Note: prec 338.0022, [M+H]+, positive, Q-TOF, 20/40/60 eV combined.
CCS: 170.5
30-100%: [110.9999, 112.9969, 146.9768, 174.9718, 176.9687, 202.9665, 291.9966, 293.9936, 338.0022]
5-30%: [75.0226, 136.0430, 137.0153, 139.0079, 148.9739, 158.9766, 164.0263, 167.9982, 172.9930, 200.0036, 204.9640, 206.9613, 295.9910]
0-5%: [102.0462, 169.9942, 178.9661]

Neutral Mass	336.9942
Fragments	291.9966 C11H12Cl2NO2S+; 202.9665 C8H5Cl2O2+; 174.9718 C7H5Cl2O+; 164.0263 C9H7ClN+; 146.9768 C6H5Cl2+; 136.0430 C4H10NO2S+; 110.9999 C6H4Cl+; 75.0226 C6H3+
Neutral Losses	CH2O2 (formic acid (or H2O + CO)) to 291.9966
Formula	C12H13Cl2NO4S
Smiles	O=C(O)C(c1cccc(Cl)c1Cl)N1CCS(=O)(=O)CC1
